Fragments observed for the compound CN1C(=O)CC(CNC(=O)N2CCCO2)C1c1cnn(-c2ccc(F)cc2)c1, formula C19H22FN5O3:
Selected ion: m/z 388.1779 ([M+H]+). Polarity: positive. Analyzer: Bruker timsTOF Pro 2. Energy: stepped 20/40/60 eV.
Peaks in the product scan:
[110.0607,14]
[201.0830,18]
[213.0831,37]
[215.0988,20]
[241.0781,27]
[260.1205,49]
[272.1204,100]
[315.1263,80]
